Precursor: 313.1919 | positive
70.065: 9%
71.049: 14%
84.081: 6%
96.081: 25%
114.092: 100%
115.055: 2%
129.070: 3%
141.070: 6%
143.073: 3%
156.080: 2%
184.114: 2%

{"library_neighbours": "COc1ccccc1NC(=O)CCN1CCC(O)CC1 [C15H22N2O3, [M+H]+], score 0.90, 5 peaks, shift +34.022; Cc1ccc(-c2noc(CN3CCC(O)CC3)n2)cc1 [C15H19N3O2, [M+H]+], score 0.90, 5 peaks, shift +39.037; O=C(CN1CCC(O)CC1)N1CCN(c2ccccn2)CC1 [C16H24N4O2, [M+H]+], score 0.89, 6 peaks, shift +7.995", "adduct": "[M+H]+", "formula": "C19H24N2O2", "fragments": "141.070 C11H9+; 114.092 C6H12NO+; 96.081 C6H10N+; 71.049 C4H7O+; 70.065 C4H8N+", "rdbe": "9", "smiles": "CCN(C(=O)CN1CCC(O)CC1)c1cccc2ccccc12", "name": "N-ethyl-2-(4-hydroxypiperidin-1-yl)-N-(naphthalen-1-yl)acetamide", "instrument": "Bruker timsTOF Pro 2", "collision_energy": "60 eV", "ccs": "178.6"}
